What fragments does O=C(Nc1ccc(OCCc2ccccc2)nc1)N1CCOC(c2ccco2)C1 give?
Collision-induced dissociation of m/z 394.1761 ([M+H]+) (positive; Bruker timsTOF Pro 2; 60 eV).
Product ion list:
strong (>30%): 105.071 [C8H9+]
medium (5-30%): 77.039 [C6H5+] 79.055 [C6H7+] 103.055 [C8H7+] 119.025 [C6H3N2O+] 137.035 [C6H5N2O2+]
Ion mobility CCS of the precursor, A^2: 197.4
